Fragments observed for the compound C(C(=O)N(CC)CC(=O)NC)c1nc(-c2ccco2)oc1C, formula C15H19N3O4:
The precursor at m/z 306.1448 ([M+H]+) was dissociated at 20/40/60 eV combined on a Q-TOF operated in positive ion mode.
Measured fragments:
94.029;22.2,95.013;11.4,117.103;7.3,162.056;61.1,163.072;7.9,190.051;74.5,247.108;100.0,275.103;41.2
